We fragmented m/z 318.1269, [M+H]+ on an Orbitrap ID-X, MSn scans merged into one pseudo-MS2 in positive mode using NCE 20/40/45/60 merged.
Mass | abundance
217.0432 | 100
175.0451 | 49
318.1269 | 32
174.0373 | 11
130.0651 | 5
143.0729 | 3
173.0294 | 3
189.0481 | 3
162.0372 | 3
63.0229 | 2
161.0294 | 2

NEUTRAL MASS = 317.1198
PRECURSOR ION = C16H20N3O2S+
FRAGMENTS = 217.0432 C11H9N2OS+; 175.0451 C10H9NS+; 174.0373 C10H8NS+
FORMULA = C16H19N3O2S
RDBE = 9
GROUPS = urea, pyridine, thiophene
SMILES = c1ccsc1-c1cc(CNC(=O)NC2CCOCC2)ccn1
